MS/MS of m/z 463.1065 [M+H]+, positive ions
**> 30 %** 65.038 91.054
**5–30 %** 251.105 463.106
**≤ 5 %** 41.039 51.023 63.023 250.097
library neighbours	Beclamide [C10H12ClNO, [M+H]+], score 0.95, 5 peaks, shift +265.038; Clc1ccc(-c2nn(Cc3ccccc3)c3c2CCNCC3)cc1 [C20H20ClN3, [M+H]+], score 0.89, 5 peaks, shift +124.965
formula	C23H18N4O5S
diagnostic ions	91.054 = benzyl/tropylium
smiles	O=S(=O)(Nc1ccc2ncn(Cc3ccccc3)c(=O)c2c1)c1ccc2c(c1)NC(=O)CO2
instrument	Orbitrap ID-X, MSn scans merged into one pseudo-MS2
collision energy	stepped or merged NCE 20/30/40/60
